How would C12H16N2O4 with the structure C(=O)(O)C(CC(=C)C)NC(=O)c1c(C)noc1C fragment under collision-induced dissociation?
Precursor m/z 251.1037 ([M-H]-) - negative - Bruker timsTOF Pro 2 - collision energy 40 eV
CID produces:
+++, over 30%: 80.051 [C5H6N-], 96.046 [C5H6NO-], 109.041 [C5H5N2O-], 110.025 [C5H4NO2-], 151.052 [C7H7N2O2-]. ++, 5 to 30%: 65.999 [C3NO-], 69.035 [C4H5O-], 81.022 [C4H3NO-], 82.030 [C4H4NO-], 83.014, 94.030 [C5H4NO-], 98.061 [C5H8NO-], 123.034 [C6H5NO2-], 137.036 [C6H5N2O2-], 139.052 [C6H7N2O2-], 191.082 [C10H11N2O2-].
